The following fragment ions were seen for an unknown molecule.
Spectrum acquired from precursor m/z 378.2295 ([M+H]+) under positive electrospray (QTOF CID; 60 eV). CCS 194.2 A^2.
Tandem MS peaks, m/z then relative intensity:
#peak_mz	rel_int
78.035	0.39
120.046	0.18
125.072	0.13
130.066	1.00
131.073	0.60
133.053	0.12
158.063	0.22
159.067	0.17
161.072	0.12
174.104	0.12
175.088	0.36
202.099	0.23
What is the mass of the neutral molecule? 377.2216. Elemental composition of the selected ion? C22H28N5O+. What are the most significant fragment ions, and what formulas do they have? 202.099 C11H12N3O+, 175.088 C10H11N2O+, 131.073 C9H9N+, 130.066 C9H8N+, 78.035 C5H4N+. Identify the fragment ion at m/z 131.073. C9H9N+. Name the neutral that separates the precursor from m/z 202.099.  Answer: C11H16N2. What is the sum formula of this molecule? C22H27N5O. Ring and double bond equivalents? 12. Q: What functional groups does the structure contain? tertiary amine; aniline nitrogen; benzene ring; pyridine; piperazine; pyrazole. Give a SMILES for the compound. Cc1cccc(N2CCN(Cc3c(C)nn(C)c3Oc3cccnc3)CC2)c1.
